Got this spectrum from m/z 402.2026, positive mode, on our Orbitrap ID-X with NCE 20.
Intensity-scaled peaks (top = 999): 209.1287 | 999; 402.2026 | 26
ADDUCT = [M+H]+
FORMULA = C21H27N3O5
NAME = ETHYL 5-(3-{[(FURAN-2-YL)METHYL]CARBAMOYL}PIPERIDINE-1-CARBONYL)-2,4-DIMETHYL-1H-PYRROLE-3-CARBOXYLATE
SMILES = C1CCN(C(=O)c2[nH]c(C)c(C(=O)OCC)c2C)CC1C(=O)NCc1ccco1
